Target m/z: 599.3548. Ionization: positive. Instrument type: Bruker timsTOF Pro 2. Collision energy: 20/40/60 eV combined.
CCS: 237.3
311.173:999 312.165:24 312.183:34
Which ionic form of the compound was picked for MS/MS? [2M+Na]+. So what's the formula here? C17H24N2O2. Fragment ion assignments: 311.173 C17H24N2NaO2+. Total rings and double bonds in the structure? 7.
